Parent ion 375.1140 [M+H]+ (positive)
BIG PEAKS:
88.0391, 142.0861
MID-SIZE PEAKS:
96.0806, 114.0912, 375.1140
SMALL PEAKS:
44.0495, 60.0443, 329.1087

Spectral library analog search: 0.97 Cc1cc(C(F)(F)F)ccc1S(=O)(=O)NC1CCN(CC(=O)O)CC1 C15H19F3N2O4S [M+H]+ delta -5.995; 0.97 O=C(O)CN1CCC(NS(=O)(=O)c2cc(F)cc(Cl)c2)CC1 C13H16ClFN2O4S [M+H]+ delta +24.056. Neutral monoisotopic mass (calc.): 374.1067. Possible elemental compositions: C16H23ClN2O4S (0.0 ppm), C15H15FN8OS (-1.7 ppm), C15H12F2N8O2 (+4.3 ppm); 71 CHNOPSFCl formulas within 5 ppm. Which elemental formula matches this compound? C16H23ClN2O4S. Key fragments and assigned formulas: 142.0861 C7H12NO2+, 96.0806 C6H10N+, 88.0391 C3H6NO2+. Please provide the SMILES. CC(C)c1ccc(Cl)c(S(=O)(=O)NC2CCN(CC(=O)O)CC2)c1. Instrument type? Orbitrap ID-X. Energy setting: 30% (normalized).
